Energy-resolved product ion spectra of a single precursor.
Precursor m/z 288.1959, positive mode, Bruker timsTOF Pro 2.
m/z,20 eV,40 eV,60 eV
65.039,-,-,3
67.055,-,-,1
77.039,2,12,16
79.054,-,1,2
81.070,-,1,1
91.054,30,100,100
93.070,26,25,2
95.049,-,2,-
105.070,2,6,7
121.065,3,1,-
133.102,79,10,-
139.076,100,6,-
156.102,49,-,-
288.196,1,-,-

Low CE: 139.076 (C8H11O2+) most intense. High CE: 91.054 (C7H7+) most intense.
Anyone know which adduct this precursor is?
[M+H]+
What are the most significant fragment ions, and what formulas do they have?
156.102 C8H14NO2+; 139.076 C8H11O2+; 133.102 C10H13+; 93.070 C7H9+; 91.054 C7H7+; 77.039 C6H5+
Composition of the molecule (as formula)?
C18H25NO2
Record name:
N-(2-phenylbutan-2-yl)-6-oxaspiro[2.5]octane-1-carboxamide
Suggested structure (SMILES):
C(C)(CC)(NC(=O)C1CC12CCOCC2)c1ccccc1
